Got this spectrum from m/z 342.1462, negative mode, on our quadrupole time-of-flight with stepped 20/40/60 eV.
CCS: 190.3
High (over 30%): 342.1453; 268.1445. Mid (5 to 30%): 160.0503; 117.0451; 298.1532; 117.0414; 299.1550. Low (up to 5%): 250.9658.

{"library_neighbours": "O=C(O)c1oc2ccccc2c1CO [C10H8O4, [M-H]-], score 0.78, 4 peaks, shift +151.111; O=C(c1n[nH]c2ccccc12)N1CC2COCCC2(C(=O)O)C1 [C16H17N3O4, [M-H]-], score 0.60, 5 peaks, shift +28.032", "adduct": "[M-H]-", "neutral_mass": "343.1532", "candidate_formulas": "C18H21N3O4 (+0.8 ppm), C13H30ClN3OS2 (+4.6 ppm), C11H26N3O7P (+7.7 ppm), C21H23ClFN (+9.2 ppm); 52 CHNOPSFCl formulas within 10 ppm", "formula": "C18H21N3O4", "neutral_losses": "CO2 (carbon dioxide) to 298.1532", "rdbe": "10", "smiles": "O=C(O)C1CCOC1C1CCN(C(=O)c2cc3cccnc3[nH]2)CC1"}
